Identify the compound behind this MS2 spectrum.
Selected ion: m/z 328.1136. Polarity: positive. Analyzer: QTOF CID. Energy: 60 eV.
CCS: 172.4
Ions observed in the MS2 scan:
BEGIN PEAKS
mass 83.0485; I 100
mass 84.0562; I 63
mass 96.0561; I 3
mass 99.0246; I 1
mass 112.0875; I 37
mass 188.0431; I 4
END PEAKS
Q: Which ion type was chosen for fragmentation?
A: [M+H]+
Q: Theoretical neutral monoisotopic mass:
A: 327.1053
Q: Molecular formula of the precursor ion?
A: C14H19FN3O3S+
Q: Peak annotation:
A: 112.0875 C5H10N3+; 84.0562 C3H6N3+
Q: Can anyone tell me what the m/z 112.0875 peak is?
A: C5H10N3+
Q: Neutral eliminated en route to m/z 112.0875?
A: C9H9FO3S
Q: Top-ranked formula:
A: C14H18FN3O3S
Q: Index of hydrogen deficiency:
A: 7
Q: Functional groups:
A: sulfonamide, benzene ring, pyrazole, aryl fluoride
Q: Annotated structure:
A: CCn1nccc1NS(=O)(=O)c1cc(F)ccc1OC(C)C
